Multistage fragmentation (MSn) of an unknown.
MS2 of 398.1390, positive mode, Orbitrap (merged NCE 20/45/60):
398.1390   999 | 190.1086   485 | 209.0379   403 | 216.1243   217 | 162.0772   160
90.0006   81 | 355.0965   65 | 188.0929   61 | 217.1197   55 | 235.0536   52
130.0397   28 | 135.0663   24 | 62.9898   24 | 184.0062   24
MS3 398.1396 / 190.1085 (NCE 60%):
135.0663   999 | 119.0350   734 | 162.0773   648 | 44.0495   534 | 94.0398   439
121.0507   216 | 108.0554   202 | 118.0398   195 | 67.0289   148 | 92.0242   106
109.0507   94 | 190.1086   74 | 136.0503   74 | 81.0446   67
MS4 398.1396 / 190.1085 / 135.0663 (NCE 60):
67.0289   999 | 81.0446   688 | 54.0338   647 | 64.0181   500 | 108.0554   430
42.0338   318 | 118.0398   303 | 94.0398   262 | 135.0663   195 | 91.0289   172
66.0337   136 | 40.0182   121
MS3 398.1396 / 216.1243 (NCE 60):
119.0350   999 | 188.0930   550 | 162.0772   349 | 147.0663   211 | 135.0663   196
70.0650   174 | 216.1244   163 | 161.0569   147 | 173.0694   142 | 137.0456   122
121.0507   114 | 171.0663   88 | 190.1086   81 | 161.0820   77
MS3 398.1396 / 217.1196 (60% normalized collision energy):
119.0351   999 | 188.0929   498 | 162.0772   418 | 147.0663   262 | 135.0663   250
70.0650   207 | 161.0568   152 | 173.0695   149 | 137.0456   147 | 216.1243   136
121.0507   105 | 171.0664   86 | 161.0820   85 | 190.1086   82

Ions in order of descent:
C18H20N7O2S+, minus C9H8N2O2S gives C9H12N5+, minus C3H5N gives C6H7N4+
C18H20N7O2S+, minus C7H6N2O2S gives C11H14N5+
C18H20N7O2S+, minus C8H7NO2S gives C10H13N6+
Ion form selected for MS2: [M+H]+. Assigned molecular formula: C18H19N7O2S. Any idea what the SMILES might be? CCn1cnc2c(N3CCN(C4=NS(=O)(=O)c5ccccc54)CC3)ncnc21.
